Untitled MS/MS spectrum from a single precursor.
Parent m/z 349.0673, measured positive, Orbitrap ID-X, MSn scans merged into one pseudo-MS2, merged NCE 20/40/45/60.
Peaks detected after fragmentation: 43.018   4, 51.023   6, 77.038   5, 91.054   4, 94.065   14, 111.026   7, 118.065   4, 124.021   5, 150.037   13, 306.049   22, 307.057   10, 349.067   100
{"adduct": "[M+H]+", "formula": "C16H16N2O3S2", "rdbe": "10", "smiles": "Cc1cc(-c2csc(Nc3ccc(S(C)(=O)=O)cc3)n2)c(C)o1"}
